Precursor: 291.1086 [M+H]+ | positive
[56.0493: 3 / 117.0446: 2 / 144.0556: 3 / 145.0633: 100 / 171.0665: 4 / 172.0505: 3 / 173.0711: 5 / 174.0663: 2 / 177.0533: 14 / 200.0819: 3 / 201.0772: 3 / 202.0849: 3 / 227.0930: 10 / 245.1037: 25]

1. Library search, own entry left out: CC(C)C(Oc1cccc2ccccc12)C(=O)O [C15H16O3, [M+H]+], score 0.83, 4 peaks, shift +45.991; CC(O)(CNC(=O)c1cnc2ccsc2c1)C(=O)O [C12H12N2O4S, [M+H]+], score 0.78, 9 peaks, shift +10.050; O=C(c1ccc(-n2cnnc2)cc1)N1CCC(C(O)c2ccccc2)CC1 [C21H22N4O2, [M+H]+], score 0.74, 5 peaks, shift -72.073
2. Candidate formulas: C13H14N4O4 (-0.6 ppm), C10H18ClF3N2O2 (+1.5 ppm), C14H15FN4S (+4.1 ppm); 18 CHNOPSFCl formulas within 5 ppm
3. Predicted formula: C13H14N4O4
4. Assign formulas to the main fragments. 245.1037 C12H13N4O2+, 227.0930 C12H11N4O+, 202.0849 C10H10N4O+, 201.0772 C10H9N4O+, 173.0711 C10H9N2O+, 171.0665 C9H7N4+, 145.0633 C8H7N3+, 56.0493 C3H6N+
5. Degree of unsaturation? 9
6. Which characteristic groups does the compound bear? carboxylic acid; amide; alcohol; pyridine; imidazole
7. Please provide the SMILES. CC(O)(CNC(=O)c1ccc(-n2ccnc2)nc1)C(=O)O
8. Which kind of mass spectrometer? Orbitrap ID-X
9. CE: NCE 60
